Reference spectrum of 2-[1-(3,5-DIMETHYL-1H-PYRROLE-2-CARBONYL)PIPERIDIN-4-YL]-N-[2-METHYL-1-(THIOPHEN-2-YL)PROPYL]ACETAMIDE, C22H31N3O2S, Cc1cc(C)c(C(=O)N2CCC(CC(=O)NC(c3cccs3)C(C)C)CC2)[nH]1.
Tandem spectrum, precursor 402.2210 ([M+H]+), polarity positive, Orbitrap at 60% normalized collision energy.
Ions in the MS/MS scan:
MAJOR [> 30 %]: [97.010 / 139.057]
MODERATE [5–30 %]: [55.054 / 82.065 / 111.026 / 122.060 / 126.091]
MINOR [≤ 5 %]: [105.069]
